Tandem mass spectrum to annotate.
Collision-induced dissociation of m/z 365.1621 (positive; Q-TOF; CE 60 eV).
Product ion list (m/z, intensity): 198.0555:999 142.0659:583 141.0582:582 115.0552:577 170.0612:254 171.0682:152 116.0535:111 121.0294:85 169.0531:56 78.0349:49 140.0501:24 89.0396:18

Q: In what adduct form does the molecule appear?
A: [M+H]+
Q: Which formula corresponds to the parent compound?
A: C20H20N4O3
Q: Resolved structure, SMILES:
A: O=C(c1ccc(Oc2cccnc2)cc1)N1CCCCCC1c1ncon1
